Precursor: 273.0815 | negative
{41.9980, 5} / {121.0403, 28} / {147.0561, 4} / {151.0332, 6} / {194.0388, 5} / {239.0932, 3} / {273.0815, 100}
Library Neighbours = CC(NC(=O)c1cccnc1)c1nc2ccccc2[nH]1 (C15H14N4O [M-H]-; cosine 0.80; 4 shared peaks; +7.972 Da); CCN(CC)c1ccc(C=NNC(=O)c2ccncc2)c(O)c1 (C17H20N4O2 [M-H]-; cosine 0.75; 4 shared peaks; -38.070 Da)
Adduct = [M-H]-
Formula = C13H14N4OS
Rdbe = 9
Groups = amide, pyridine, thiazole
Smiles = Nc1nc2c(s1)CC(NC(=O)c1ccncc1)CC2
Instrument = Orbitrap ID-X
Collision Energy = NCE 20%
